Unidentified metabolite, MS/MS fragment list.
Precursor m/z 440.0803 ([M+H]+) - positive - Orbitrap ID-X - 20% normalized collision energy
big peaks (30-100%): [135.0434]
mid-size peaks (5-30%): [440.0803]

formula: C22H15ClFN3O4
smiles: O=c1c2ncccc2n(Cc2c(F)cccc2Cl)c(=O)n1Cc1ccc2c(c1)OCO2
